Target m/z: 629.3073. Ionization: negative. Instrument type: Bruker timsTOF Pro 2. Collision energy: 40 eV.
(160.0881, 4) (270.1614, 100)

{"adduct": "[2M-H]-", "formula": "C17H21N3O3", "name": "2-cyclopentyl-2-{[(5-methyl-1H-1,3-benzodiazol-2-yl)methyl]carbamoyl}acetic acid", "smiles": "Cc1ccc2[nH]c(CNC(=O)C(C(=O)O)C3CCCC3)nc2c1"}
